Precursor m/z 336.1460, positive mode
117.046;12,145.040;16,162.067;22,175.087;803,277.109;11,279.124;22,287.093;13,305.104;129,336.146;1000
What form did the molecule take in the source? [M+H]+. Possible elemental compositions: C15H26FNO2S2 (-0.5 ppm), C18H17N5O2 (+1.5 ppm), C13H17F4N5O (+5.4 ppm), C11H22N5O5P (+8.6 ppm), C16H27Cl2NO2 (-9.4 ppm); 48 CHNOPSFCl formulas within 10 ppm. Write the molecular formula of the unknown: C18H17N5O2. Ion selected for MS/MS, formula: C18H18N5O2+. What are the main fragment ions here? 305.104 C17H13N4O2+, 175.087 C10H11N2O+. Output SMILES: Cc1nc(C(=O)NC2CC(=O)N(C)C2c2cccnc2)ccc1C#N. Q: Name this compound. 5-cyano-6-methyl-N-[(2S,3R)-1-methyl-5-oxo-2-(pyridin-3-yl)pyrrolidin-3-yl]pyridine-2-carboxamide. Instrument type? Bruker timsTOF Pro 2. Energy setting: 20 eV. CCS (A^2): 192.1.
